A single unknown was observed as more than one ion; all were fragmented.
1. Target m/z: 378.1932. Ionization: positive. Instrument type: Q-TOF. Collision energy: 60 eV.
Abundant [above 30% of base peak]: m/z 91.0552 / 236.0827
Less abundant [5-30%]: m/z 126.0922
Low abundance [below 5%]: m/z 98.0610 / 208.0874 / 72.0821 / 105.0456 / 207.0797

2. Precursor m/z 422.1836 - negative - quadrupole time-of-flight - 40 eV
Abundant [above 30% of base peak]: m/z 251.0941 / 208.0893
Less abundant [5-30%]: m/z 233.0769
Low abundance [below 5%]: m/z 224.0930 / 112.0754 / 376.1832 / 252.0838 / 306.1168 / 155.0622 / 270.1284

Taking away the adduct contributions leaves 377.1859 from 378.1932 as [M+H]+, 377.1854 from 422.1836 as [M+HCOO]-.
Formula: C21H23N5O2
Fragments: from the [M+H]+ precursor, 236.0827 C14H10N3O+; 126.0922 C7H12NO+; 91.0552 C7H7+
Smiles: c1(C(=O)NCCC(=O)N2CCCC2)cnc2c(cnn2Cc2ccccc2)c1
Name: 1-benzyl-N-[3-oxo-3-(pyrrolidin-1-yl)propyl]-1H-pyrazolo[3,4-b]pyridine-5-carboxamide
